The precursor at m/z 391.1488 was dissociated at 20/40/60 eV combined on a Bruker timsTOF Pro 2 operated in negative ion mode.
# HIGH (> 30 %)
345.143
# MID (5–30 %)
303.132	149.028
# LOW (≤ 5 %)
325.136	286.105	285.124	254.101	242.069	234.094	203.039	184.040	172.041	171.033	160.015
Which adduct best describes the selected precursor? [M+HCOO]-. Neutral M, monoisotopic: 346.1504. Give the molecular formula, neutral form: C16H21F3N2O3. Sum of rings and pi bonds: 6. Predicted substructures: amide, benzene ring, trifluoromethyl. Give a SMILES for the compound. CC(C)Oc1ccc(CNC(=O)CCNC(C)=O)c(C(F)(F)F)c1.
